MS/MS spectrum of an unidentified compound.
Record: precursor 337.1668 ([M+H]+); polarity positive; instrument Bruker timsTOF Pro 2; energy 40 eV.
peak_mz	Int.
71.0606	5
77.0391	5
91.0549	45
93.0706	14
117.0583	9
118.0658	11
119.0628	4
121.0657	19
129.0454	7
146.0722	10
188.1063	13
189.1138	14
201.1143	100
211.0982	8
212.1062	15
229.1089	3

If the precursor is [M+H]+, then M = 337.1668 - 1.0073 = 336.1595 Da.
Candidates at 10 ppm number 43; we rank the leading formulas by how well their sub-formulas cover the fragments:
C12H17FN10O +7.3 ppm, 100%
C19H20N4O2 +2.7 ppm, 99%
C16H21FN4O3 -0.7 ppm, 97%
C14H21ClN8 +5.2 ppm, 97%
Tie-break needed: C19H20N4O2 = C12H17FN10O on fragment coverage. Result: C19H20N4O2 (+2.7 ppm, RDBE 12).
The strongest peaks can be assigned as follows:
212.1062 C14H14NO+, loss of C5H7N3O
201.1143 C11H13N4+, loss of C8H8O2
189.1138 C10H13N4+, loss of C9H8O2
146.0722 C8H8N3+, loss of C11H13NO2
121.0657 C8H9O+, loss of C11H12N4O
118.0658 C8H8N+, loss of C11H13N3O2
117.0583 C8H7N+, loss of C11H14N3O2
93.0706 C7H9+, loss of C12H12N4O2
91.0549 C7H7+, loss of C12H14N4O2
The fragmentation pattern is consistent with CCc1n[nH]c(-c2ccccc2NC(=O)COc2ccc(C)cc2)n1, formula C19H20N4O2.
